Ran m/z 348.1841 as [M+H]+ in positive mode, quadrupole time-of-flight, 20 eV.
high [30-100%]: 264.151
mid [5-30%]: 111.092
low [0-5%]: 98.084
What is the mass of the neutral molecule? 347.1758. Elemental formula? C17H22FN5O2. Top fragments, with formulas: 264.151 C14H19FN3O+; 111.092 C6H11N2+; 98.084 C5H10N2+. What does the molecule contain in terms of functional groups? amide, tertiary amine, benzene ring, piperazine, aryl fluoride. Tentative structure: Cc1noc(C2CN(CC(=O)NCc3ccccc3F)CCN2C)n1. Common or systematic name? N-[(2-fluorophenyl)methyl]-2-[4-methyl-3-(3-methyl-1,2,4-oxadiazol-5-yl)piperazin-1-yl]acetamide.
